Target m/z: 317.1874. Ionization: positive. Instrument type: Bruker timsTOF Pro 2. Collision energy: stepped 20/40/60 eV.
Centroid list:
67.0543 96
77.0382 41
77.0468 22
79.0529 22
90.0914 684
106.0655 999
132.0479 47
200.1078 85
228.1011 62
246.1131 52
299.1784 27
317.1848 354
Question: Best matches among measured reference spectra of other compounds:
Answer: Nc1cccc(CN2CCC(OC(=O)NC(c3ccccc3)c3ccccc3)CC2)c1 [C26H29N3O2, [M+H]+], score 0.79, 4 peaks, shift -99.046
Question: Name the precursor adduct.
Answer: [M+H]+
Question: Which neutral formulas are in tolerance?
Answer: C18H24N2O3 (+4.5 ppm), C13H22F2N6O (-6.9 ppm), C15H26ClFN4 (-9.1 ppm); 25 CHNOPSFCl formulas within 10 ppm
Question: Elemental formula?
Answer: C18H24N2O3
Question: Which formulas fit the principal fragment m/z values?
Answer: 106.0655 C7H8N+, 90.0914 C4H12NO+, 67.0543 C5H7+
Question: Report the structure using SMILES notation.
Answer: CCC(CO)NC(=O)Cc1ccc(NC(=O)C2CC=CC2)cc1
